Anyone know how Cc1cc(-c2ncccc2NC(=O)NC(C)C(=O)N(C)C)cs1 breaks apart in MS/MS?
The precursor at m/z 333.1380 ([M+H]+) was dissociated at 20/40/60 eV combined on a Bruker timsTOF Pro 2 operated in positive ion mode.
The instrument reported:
>30%:
217.045 [C11H9N2OS+]
5-30%:
117.103 [C5H13N2O+] / 199.033 [C11H7N2S+]
<5%:
155.061 / 172.022 [C10H6NS+] / 173.028 [C10H7NS+] / 184.064 / 202.021 [C10H6N2OS+]
